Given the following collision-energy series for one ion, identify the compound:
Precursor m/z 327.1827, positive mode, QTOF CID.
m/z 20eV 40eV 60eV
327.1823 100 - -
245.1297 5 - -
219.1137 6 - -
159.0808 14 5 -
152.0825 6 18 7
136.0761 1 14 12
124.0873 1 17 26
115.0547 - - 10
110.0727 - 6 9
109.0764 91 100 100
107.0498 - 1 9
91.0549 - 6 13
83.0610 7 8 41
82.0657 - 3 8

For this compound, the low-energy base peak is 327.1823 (C18H23N4O2+) and the high-energy base peak is 109.0764 (C6H9N2+).
Question: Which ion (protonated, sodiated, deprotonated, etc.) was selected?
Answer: [M+H]+
Question: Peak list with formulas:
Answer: 159.0808 C11H11O+; 152.0825 C7H10N3O+; 136.0761 C8H10NO+; 124.0873 C6H10N3+; 115.0547 C9H7+; 109.0764 C6H9N2+; 91.0549 C7H7+; 83.0610 C4H7N2+
Question: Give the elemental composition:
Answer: C18H22N4O2
Question: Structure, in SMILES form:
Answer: Cn1cc(C(C)NC(=O)NC(C)c2cccc(OCC#C)c2)cn1
